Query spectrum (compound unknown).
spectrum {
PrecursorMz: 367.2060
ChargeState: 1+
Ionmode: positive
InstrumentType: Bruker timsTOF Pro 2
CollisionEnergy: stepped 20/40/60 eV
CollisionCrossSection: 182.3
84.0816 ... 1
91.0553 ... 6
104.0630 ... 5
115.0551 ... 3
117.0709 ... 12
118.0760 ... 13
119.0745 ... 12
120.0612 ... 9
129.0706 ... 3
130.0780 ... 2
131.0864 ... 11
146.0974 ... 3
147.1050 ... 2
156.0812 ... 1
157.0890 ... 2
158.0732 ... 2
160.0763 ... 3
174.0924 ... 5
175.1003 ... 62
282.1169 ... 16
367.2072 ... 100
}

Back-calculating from [M+H]+, 367.2060 - 1.0073 yields a neutral mass of 366.1987 Da.
Candidate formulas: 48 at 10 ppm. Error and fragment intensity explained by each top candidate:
C19H28ClFN4 +0.2 ppm, 87%
C17H24F2N6O +2.1 ppm, 83%
C19H30N2O3S +2.8 ppm, 100%
C20H23FN6 +5.2 ppm, 87%
C16H26N6O4 -7.7 ppm, 85%
Only C19H30N2O3S explains m/z 120.0612, assigning it to C5H12OS+; C20H23FN6 does not.
Since C19H30N2O3S explains more fragment intensity than any rival, it was chosen (+2.8 ppm, RDBE 6).
So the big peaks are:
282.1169 C14H20NO3S+, loss of piperidine (C5H11N)
175.1003 C11H13NO+, loss of C8H18NO2S
131.0864 C10H11+, loss of C9H20N2O3S
120.0612 C5H12OS+, loss of C14H19N2O2
119.0745 C8H9N+, loss of C11H22NO3S
117.0709 C9H9+, loss of C10H22N2O3S
91.0553 C7H7+, loss of C12H24N2O3S; benzyl/tropylium
Answer: N-({4-[(piperidin-1-yl)methyl]phenyl}methyl)-2-(propane-1-sulfonyl)propanamide; C19H30N2O3S; CCCS(=O)(=O)C(C)C(=O)NCc1ccc(CN2CCCCC2)cc1
Configuration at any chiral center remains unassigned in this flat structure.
